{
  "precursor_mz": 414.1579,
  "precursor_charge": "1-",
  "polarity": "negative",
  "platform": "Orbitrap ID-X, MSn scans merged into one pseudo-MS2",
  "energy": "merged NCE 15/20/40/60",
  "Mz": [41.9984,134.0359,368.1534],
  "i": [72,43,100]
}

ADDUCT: [M+HCOO]-
FORMULA: C19H20FN5O2
SMILES: Fc1ccc(-c2noc(-c3ccc(NCCN4CCOCC4)nc3)n2)cc1
NAME: 5-[3-(4-FLUOROPHENYL)-1,2,4-OXADIAZOL-5-YL]-N-[2-(MORPHOLIN-4-YL)ETHYL]PYRIDIN-2-AMINE
